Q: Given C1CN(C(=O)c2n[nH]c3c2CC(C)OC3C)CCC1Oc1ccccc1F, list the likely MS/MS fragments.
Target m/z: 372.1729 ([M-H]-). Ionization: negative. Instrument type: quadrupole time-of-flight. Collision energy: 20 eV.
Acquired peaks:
111.025 78
173.071 3
216.115 7
260.140 94
326.151 13
372.172 100
